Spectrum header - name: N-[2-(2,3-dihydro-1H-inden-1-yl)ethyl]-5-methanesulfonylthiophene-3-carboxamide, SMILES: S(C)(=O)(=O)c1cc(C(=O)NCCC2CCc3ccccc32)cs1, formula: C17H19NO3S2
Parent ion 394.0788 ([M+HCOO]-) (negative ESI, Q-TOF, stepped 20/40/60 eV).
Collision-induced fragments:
<pre>
78.985 28
80.980 417
160.973 168
348.073 999
</pre>
